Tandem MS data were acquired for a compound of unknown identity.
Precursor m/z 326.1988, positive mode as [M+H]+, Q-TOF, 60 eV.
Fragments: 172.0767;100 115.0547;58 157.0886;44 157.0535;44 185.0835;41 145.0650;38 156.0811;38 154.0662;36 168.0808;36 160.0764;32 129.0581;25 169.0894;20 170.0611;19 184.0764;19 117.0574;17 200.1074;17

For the [M+H]+ case the neutral comes to 326.1988 - 1.0073 = 325.1915 Da.
Entry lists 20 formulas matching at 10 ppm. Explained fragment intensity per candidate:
C18H23N5O +3.9 ppm, 100%
C10H27N7O3S +5.9 ppm, 56%
C13H23F4N5 +7.9 ppm, 61%
Top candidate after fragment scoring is C18H23N5O at +3.9 ppm with RDBE 10.
So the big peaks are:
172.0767 C11H10NO+, loss of C7H14N4
168.0808 C12H10N+, loss of C6H14N4O
160.0764 C10H10NO+, loss of C8H14N4
157.0886 C11H11N+, loss of C7H13N4O
156.0811 C11H10N+, loss of C7H14N4O
154.0662 C11H8N+, loss of C7H16N4O
145.0650 C10H9O+, loss of C8H15N5
Proposed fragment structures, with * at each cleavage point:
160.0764 *C(*)c1c[nH]c2ccc(OC)cc12
It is 5-methoxy-3-{1-[(1-methyl-1H-1,2,3-triazol-5-yl)methyl]piperidin-4-yl}-1H-indole, C18H23N5O; SMILES string COc1ccc2[nH]cc(C3CCN(Cc4cnnn4C)CC3)c2c1.
